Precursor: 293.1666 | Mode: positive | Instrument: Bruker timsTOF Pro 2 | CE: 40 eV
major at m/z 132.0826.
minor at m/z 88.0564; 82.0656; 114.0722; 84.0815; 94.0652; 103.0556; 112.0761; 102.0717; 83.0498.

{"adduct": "[M+H]+", "formula": "C16H21FN2O2", "smiles": "N1(C(=O)CN2CC(F)CC2CO)CCc2ccccc2C1"}
